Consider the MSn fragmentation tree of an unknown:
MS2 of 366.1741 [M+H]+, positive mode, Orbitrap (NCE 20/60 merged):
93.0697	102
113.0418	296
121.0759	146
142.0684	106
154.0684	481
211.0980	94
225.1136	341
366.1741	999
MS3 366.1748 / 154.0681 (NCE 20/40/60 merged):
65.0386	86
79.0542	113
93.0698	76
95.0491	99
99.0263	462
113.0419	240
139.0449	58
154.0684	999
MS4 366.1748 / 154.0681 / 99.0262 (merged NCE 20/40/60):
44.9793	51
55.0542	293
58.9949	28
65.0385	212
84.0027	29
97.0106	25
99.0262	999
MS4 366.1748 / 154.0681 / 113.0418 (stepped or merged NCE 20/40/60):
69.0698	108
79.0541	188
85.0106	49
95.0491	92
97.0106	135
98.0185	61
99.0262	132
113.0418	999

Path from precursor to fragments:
C20H24N5S+, minus C12H12N4 gives C8H12NS+, minus C3H5N gives C5H7S+
C20H24N5S+, minus C12H12N4 gives C8H12NS+, minus C2H3N gives C6H9S+
1. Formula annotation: C20H23N5S
2. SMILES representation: C(Nc1nc(-c2cccnc2)nc2c1CCC2)c1nc(C(C)(C)C)cs1
